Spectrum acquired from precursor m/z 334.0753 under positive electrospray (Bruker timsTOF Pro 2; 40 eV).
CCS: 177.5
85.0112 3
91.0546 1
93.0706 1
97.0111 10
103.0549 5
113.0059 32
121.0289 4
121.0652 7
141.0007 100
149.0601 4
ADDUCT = [M+H]+
NEUTRAL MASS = 333.0671
FORMULA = C16H15NO5S
FRAGMENTS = 141.0007 C6H5O2S+; 121.0652 C8H9O+; 113.0059 C5H5OS+; 103.0549 C8H7+; 97.0111 C5H5S+
RDBE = 10
SMILES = CC1Oc2ccccc2OC1C(=O)NCc1ccc(C(=O)O)s1
